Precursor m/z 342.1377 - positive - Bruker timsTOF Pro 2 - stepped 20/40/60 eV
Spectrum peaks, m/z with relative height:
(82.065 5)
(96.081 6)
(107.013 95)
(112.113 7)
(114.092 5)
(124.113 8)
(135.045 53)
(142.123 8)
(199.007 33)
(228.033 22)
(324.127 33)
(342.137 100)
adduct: [M+H]+
neutral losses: H2O (water) to 324.127
formula: C16H23NO5S
smiles: CCC1(CO)CCN(S(=O)(=O)c2cccc3c2OCCO3)CC1
